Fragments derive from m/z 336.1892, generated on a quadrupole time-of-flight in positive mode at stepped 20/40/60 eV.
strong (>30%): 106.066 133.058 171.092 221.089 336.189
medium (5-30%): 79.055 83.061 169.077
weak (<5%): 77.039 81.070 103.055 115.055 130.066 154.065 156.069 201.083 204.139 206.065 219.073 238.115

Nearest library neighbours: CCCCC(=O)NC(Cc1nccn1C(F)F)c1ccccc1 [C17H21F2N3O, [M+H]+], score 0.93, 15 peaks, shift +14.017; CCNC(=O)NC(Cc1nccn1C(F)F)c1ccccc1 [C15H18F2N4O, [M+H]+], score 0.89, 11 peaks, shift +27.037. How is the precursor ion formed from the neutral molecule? [M+H]+. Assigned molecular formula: C18H23F2N3O. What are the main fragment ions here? 238.115 C12H14F2N3+; 221.089 C12H11F2N2+; 133.058 C5H7F2N2+; 106.066 C7H8N+; 83.061 C4H7N2+; 81.070 C6H9+; 79.055 C6H7+. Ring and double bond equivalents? 8. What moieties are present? amide; benzene ring; imidazole. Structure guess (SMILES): C(c1nccn1C(F)F)C(NC(=O)CCC(C)C)c1ccccc1.
